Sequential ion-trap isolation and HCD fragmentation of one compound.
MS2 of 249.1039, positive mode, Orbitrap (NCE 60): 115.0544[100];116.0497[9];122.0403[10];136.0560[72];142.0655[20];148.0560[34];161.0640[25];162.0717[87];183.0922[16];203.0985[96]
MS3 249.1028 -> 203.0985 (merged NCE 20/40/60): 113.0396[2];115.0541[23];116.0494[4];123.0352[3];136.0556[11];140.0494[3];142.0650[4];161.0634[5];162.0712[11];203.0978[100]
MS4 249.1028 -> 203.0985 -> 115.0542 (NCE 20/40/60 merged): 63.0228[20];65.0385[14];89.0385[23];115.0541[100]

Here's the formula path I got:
C13H14FN2O2+ -(CH2O2)-> C12H12FN2+
adduct: [M+H]+
formula: C13H13FN2O2
smiles: C(=O)(O)Cc1c(C)nn(-c2ccccc2F)c1C
name: 2-[1-(2-fluorophenyl)-3,5-dimethyl-1H-pyrazol-4-yl]acetic acid
